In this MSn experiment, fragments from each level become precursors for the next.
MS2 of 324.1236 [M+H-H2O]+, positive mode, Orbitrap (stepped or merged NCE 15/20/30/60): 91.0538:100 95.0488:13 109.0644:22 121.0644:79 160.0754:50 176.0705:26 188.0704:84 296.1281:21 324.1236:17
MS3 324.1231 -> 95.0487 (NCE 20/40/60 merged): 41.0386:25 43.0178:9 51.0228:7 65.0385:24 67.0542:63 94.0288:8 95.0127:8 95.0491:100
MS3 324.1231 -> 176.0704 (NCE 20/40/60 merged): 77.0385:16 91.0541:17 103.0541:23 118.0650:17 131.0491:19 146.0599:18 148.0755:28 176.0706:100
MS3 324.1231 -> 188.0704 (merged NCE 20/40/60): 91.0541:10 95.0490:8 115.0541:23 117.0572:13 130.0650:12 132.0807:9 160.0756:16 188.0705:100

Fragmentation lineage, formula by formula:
C19H18NO4+ -(C13H11NO3)-> C6H7O+
C19H18NO4+ -(C9H8O2)-> C10H10NO2+
C19H18NO4+ -(C8H8O2)-> C11H10NO2+
Question: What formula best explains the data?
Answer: C19H19NO5
Question: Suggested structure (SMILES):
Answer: Cc1ccccc1OCC(=O)NCC(O)(c1ccoc1)c1ccco1
